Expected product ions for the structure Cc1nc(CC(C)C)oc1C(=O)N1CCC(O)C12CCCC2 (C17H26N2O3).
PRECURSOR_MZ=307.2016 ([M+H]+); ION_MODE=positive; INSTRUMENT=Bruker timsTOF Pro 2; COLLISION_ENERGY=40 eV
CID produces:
pk 79.055 78 "C6H7+"; pk 84.082 67 "C5H10N+"; pk 96.045 54 "C5H6NO+"; pk 110.097 58 "C7H12N+"; pk 138.092 235 "C8H12NO+"; pk 140.108 370 "C8H14NO+"; pk 150.092 86 "C9H12NO+"; pk 166.087 639 "C9H12NO2+"; pk 183.113 104 "C9H15N2O2+"; pk 195.113 1000 "C10H15N2O2+"; pk 289.192 62 "C17H25N2O2+"; pk 307.202 622 "C17H27N2O3+"
CCS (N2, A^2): 180.9
